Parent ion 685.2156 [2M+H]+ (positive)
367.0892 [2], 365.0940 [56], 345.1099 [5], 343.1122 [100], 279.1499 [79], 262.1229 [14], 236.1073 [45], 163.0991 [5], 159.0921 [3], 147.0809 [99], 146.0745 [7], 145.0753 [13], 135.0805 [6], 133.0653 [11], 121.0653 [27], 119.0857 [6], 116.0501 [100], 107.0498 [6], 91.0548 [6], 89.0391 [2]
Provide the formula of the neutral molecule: C18H18N2O3S. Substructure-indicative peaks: 91.0548 = benzyl/tropylium. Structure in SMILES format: CC1c2ccccc2OC1CNS(=O)(=O)Cc1cccc(C#N)c1. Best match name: 1-(3-cyanophenyl)-N-{[(2S,3R)-3-methyl-2,3-dihydro-1-benzofuran-2-yl]methyl}methanesulfonamide. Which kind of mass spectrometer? Bruker timsTOF Pro 2. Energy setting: stepped 20/40/60 eV. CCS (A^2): 242.9.
